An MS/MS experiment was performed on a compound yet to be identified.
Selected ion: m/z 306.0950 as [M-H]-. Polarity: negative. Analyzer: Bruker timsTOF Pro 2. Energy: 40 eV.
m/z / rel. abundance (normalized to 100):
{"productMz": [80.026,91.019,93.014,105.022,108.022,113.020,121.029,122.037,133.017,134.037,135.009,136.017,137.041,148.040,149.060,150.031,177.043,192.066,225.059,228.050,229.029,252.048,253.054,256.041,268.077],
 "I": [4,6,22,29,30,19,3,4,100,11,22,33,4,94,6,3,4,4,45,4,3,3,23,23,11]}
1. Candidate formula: C16H15F2NO3
2. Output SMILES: COc1ccc(C(=O)NC(C)c2ccc(F)cc2F)c(O)c1
3. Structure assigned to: N-[1-(2,4-difluorophenyl)ethyl]-2-hydroxy-4-methoxybenzamide
